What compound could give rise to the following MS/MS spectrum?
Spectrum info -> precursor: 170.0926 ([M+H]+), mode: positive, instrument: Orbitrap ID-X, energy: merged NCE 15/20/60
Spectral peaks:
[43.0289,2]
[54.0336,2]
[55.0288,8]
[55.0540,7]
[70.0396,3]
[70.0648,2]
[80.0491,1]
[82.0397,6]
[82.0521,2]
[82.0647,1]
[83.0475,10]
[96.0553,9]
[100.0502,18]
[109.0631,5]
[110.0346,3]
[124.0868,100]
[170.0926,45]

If [M+H]+ is correct, the neutral compound is 170.0926 - 1.0073 = 169.0853 Da.
Single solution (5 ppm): C7H11N3O2, +1.2 ppm, RDBE 4.
Assigned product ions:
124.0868 C6H10N3+, loss of formic acid (or H2O + CO) (CH2O2)
100.0502 C3H6N3O+, loss of C4H6O
96.0553 C4H6N3+, loss of C3H6O2 (methyl acetate or propionic acid)
83.0475 C3H5N3+, loss of C4H7O2
55.0540 C4H7+, loss of C3H5N3O2
Interpreted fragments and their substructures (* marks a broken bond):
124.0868 *C(c1ncn[nH]1)C(C)C
83.0475 *C(*)c1ncn[nH]1
55.0540 *C(*)C(C)C
Answer: C7H11N3O2, CC(C)C(C(=O)O)c1ncn[nH]1
